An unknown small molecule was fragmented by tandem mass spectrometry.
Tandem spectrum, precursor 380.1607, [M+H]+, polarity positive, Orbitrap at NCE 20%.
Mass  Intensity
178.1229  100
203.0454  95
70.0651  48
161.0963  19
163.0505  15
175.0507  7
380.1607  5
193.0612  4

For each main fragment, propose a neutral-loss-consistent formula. 203.0454 C10H7N2O3+; 178.1229 C11H16NO+; 70.0651 C4H8N+. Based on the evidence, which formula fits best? C21H21N3O4. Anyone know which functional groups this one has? amide; methoxy; benzene ring; pyrrolidine; pyrimidine. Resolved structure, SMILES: C1CC(c2ccc(OC)cc2)N(C(=O)Cn2c(=O)[nH]c3ccccc3c2=O)C1.
